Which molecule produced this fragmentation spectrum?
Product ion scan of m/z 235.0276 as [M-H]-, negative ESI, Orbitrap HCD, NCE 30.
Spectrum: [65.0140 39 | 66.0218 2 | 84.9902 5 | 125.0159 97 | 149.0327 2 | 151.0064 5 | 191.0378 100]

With [M-H]- as the ion type, we get M = 235.0276 + 1.0073 = 236.0349.
formula_candidates=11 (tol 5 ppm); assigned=C11H9ClN2O2; error=-1.6 ppm; rdbe=8
Consistent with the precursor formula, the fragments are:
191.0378 C10H8ClN2-, loss of carbon dioxide (CO2)
125.0159 C7H6Cl-, loss of C4H2N2O2
65.0140 C3HN2-, loss of C8H7ClO2
Fragments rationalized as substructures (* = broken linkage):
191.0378 *c1cnn(Cc2ccc(Cl)cc2)c1
125.0159 *Cc1ccc(Cl)cc1
65.0140 *c1cnn(*)c1
Answer: C11H9ClN2O2, O=C(O)c1cnn(Cc2ccc(Cl)cc2)c1
